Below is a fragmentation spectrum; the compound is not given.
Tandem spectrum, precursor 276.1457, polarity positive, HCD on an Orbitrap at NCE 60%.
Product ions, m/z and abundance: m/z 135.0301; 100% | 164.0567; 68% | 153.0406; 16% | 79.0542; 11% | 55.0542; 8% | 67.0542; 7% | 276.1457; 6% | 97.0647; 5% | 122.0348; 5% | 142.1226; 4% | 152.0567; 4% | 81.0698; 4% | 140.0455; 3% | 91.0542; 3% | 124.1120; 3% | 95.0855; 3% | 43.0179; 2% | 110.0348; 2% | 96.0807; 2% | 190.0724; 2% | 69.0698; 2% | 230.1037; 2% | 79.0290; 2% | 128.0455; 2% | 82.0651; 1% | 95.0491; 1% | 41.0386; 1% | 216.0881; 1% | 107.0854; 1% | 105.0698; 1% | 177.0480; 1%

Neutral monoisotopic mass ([M+H]+): 276.1457 - 1.0073 = 275.1384 Da
Got 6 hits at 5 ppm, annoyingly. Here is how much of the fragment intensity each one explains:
C13H17N5O2 +0.7 ppm, 100%
C13H25NOS2 +2.4 ppm, 93%
C8H18ClN9 +3.8 ppm, 47%
Consensus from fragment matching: C13H17N5O2 (+0.7 ppm error, RDBE 8).
Explaining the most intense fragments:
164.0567 C6H6N5O+, loss of C7H12O
142.1226 C8H16NO+, loss of C5H2N4O
135.0301 C5H3N4O+, loss of C8H15NO
97.0647 C6H9O+, loss of C7H9N5O
79.0542 C6H7+, loss of C7H11N5O2
67.0542 C5H7+, loss of C8H11N5O2
55.0542 C4H7+, loss of C9H11N5O2
Q: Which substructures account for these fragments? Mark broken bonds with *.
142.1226 *N1CCC2(CCCOC2)C1
135.0301 *c1nc2[nH]ncc2c(=O)[nH]1
Correct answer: n1cc2c(=O)[nH]c(N3CCC4(CCCOC4)C3)nc2[nH]1 with formula C13H17N5O2
